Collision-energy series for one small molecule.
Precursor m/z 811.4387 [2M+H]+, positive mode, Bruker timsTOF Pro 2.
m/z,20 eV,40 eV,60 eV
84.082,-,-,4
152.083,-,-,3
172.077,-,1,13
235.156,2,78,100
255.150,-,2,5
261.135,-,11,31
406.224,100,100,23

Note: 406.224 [C23H28N5O2+] is the top peak at low CE, replaced by 235.156 [C12H19N4O+] once the energy is high.
1. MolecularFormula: C23H27N5O2
2. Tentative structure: Cc1cc(C)c2cc(C(=O)N3CCCC(n4ncc(N5CCC5)cc4=O)C3)[nH]c2c1
